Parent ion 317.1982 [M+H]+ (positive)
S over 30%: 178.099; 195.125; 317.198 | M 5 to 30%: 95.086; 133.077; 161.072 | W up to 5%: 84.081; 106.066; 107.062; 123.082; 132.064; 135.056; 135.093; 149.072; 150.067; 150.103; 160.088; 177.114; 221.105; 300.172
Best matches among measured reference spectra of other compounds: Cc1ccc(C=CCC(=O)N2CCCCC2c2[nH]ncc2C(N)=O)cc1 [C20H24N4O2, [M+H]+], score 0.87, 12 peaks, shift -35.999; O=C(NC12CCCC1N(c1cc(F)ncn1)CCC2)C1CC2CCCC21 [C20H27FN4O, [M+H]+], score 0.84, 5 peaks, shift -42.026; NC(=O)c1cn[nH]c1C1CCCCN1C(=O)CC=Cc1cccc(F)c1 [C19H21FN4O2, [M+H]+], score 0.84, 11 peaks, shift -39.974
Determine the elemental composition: C17H24N4O2
What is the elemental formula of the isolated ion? C17H25N4O2+
For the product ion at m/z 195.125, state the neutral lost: C8H10O
Connectivity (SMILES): NC(=O)c1cn[nH]c1C1CCCCN1C(=O)CC1=CCCCC1
State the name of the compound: 5-{1-[2-(cyclohex-1-en-1-yl)acetyl]piperidin-2-yl}-1H-pyrazole-4-carboxamide
Instrument: Bruker timsTOF Pro 2
Collision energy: stepped 20/40/60 eV
CCS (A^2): 176.1
